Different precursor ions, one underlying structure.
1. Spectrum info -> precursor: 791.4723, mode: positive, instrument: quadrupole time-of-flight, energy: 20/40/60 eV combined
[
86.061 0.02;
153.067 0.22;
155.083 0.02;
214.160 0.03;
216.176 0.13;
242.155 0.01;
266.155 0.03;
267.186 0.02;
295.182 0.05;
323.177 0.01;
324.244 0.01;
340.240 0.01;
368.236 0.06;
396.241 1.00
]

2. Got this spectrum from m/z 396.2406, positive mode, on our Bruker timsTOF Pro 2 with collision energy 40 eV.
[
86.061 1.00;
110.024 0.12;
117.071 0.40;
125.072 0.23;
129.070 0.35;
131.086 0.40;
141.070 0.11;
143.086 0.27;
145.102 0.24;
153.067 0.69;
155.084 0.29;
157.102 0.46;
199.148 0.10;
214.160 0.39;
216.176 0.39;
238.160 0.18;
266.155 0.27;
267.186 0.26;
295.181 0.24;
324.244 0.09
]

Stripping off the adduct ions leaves 395.2325 from 791.4723 as [2M+H]+; 395.2333 from 396.2406 as [M+H]+.
{"formula": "C22H29N5O2", "fragments": "from the [M+H]+ precursor, 214.160 C15H20N+; 157.102 C12H13+; 131.086 C10H11+; 117.071 C9H9+; 86.061 C4H8NO+", "smiles": "CN(C)C(=O)Cn1cc(C(=O)N2CCCC3(CCCCc4ccccc43)C2)nn1"}
